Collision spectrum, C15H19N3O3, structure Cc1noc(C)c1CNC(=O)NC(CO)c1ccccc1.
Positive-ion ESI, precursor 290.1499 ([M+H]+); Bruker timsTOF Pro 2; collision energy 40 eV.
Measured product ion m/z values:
strong (over 30%): [98.0609 [C5H8NO+], 103.0551 [C8H7+], 121.0657 [C8H9O+]]
medium (5 to 30%): [77.0398 [C6H5+], 79.0552 [C6H7+], 91.0551 [C7H7+], 110.0609 [C6H8NO+], 120.0817 [C8H10N+], 139.0312]
weak (up to 5%): [68.0505 [C4H6N+], 93.0709 [C7H9+], 102.0468 [C8H6+], 153.0662 [C7H9N2O2+]]
CCS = 164.2
